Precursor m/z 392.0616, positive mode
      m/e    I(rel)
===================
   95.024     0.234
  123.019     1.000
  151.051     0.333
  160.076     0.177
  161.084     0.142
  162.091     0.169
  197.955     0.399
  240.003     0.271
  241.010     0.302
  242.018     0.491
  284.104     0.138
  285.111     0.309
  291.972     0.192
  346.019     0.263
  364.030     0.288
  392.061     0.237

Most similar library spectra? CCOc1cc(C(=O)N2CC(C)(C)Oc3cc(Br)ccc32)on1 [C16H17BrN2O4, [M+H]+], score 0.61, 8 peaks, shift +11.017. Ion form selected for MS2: [M+H]+. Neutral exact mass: 391.0532. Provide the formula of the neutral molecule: C17H18BrN3O3. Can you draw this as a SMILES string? CCn1nc(C(=O)N2CC(C)(C)Oc3cc(Br)ccc32)ccc1=O. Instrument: Bruker timsTOF Pro 2. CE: 40 eV. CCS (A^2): 183.8.
